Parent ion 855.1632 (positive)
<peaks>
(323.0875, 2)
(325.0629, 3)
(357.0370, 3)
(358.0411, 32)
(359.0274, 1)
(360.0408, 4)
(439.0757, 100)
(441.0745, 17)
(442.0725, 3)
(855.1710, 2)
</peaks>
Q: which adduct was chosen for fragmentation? [2M+Na]+. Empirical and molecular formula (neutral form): C20H20N2O4S2. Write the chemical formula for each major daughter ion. 439.0757 C20H20N2NaO4S2+. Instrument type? Bruker timsTOF Pro 2. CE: 20/40/60 eV combined. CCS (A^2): 269.0.
